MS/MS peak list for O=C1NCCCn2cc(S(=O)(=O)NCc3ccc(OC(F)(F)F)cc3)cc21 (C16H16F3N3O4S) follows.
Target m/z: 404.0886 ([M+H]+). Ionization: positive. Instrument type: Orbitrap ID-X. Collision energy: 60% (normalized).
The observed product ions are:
over 30% at m/z 56.049; 175.036.
5 to 30% at m/z 80.049; 81.057; 96.044; 106.065; 109.044; 151.086.
